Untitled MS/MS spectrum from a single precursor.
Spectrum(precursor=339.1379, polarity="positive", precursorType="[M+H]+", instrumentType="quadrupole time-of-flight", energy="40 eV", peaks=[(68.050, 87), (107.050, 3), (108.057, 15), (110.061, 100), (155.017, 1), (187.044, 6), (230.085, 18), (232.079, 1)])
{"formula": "C16H22N2O4S", "smiles": "COc1cccc(S(=O)(=O)CCN(C)Cc2c(C)noc2C)c1"}
